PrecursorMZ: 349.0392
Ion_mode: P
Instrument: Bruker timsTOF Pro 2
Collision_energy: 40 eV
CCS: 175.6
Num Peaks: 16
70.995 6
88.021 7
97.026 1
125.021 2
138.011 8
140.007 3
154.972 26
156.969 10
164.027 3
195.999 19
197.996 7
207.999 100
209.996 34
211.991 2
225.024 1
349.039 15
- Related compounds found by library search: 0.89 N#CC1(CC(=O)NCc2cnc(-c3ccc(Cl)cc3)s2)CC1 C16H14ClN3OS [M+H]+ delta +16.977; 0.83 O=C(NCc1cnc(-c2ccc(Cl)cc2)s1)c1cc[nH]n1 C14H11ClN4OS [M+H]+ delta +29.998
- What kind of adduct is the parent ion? [M+H]+
- Exact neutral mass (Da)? 348.0311
- Chemical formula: C14H12ClF3N2OS
- Predicted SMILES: O=C(CCC(F)(F)F)NCc1cnc(-c2ccc(Cl)cc2)s1
